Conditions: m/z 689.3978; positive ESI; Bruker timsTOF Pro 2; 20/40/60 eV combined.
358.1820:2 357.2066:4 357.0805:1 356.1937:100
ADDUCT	[2M+Na]+
NEUTRAL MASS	333.2052
FORMULA	C18H27N3O3
PRECURSOR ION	C36H54N6NaO6+
FRAGMENTS	356.1937 C18H27N3NaO3+
